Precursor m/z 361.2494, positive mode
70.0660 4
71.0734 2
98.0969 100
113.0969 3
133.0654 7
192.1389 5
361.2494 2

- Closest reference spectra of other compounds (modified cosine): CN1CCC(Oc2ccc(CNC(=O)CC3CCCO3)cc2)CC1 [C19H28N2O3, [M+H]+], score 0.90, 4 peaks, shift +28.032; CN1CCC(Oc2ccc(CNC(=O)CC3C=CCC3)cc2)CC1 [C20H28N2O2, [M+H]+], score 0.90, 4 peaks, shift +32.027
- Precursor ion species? [M+H]+
- State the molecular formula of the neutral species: C21H32N2O3
- Which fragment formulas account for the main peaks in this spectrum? 192.1389 C12H18NO+, 133.0654 C9H9O+, 113.0969 C7H13O+, 98.0969 C6H12N+, 70.0660 C4H8N+
- Neutral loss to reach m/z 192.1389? C9H15NO2
- Structure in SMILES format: CC(C)C1CCOC1C(=O)NCc1ccc(OCCN2CCCC2)cc1
- Instrument: Bruker timsTOF Pro 2
- Collision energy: 40 eV
- CCS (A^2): 184.1
